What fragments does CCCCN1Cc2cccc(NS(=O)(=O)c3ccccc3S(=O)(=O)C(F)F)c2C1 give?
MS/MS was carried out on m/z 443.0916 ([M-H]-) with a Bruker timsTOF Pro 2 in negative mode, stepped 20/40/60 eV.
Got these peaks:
- Large (over 30%): 329.1334
- Medium (5 to 30%): 141.0017 271.0539 327.1171 330.0445 393.0946 443.0916
- Small (up to 5%): 205.0764 206.0843 285.0694
